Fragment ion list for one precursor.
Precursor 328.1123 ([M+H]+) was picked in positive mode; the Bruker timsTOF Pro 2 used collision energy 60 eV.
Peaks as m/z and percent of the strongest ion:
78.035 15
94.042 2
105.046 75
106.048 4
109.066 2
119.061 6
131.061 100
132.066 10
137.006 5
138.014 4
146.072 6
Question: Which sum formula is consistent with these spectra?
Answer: C17H17N3O2S
Question: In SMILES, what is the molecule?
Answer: COc1cccc(SCC(=O)NCc2cn3ccccc3n2)c1
Question: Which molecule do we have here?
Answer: N-({imidazo[1,2-a]pyridin-2-yl}methyl)-2-[(3-methoxyphenyl)sulfanyl]acetamide
